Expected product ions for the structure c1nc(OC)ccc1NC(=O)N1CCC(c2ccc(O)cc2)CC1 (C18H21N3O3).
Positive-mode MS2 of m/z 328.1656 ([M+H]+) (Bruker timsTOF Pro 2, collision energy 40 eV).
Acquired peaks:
178.1238 2 C11H16NO+
151.0512 100 C7H7N2O2+
136.0276 18 C6H4N2O2+
119.0249 7 C6H3N2O+
108.0323 3 C5H4N2O+
CCS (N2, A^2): 188.9
